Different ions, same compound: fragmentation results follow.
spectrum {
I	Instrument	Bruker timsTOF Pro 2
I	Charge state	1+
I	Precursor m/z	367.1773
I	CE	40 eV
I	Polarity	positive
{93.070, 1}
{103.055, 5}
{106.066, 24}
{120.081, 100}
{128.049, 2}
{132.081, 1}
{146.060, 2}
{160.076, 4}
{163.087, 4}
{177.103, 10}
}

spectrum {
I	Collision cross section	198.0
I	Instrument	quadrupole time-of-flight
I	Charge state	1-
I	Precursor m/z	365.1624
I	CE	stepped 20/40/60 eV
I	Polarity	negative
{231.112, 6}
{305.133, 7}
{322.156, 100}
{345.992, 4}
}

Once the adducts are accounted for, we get 366.1700 from 367.1773 as [M+H]+, 366.1697 from 365.1624 as [M-H]-.
1. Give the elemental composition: C20H22N4O3
2. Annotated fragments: from the [M+H]+ precursor, 177.103 C10H13N2O+; 160.076 C10H10NO+; 120.081 C8H10N+; 106.066 C7H8N+; 103.055 C8H7+
3. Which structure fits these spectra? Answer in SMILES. NC(=O)NC(Cc1ccccc1)C(=O)NC1CCN(c2ccccc2)C1=O
4. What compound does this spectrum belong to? 2-(carbamoylamino)-N-(2-oxo-1-phenylpyrrolidin-3-yl)-3-phenylpropanamide
